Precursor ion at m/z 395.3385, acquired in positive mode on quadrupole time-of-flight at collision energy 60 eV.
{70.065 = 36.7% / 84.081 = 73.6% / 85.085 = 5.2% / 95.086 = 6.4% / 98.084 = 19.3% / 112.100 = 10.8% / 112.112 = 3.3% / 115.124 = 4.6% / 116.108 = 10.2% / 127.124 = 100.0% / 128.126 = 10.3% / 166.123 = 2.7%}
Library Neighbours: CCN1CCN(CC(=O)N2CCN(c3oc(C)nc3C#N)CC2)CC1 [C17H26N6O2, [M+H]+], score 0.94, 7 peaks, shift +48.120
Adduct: [M+H]+
Neutral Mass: 394.3308
Formula: C22H42N4O2
Smiles: C1CCCC(CNC(=O)CCN2CCN(CC)CC2)(N2CCOC(C)(C)C2)C1
